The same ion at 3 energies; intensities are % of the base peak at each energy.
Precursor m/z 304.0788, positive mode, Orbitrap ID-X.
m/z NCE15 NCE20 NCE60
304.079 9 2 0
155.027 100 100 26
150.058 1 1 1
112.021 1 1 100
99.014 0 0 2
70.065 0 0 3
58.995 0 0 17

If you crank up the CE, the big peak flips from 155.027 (C6H7N2OS+) to 112.021 (C5H6NS+).
ADDUCT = [M+H]+
FRAGMENTS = 155.027 C6H7N2OS+, 112.021 C5H6NS+, 58.995 C2H3S+
FORMULA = C11H17N3O3S2
SMILES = CC1CS(=O)(=O)CCN1C(=O)NCCc1nccs1
